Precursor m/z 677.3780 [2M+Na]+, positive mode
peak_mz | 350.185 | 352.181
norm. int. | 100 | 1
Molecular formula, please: C19H25N3O2. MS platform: Bruker timsTOF Pro 2. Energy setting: 40 eV. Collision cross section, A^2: 251.3.
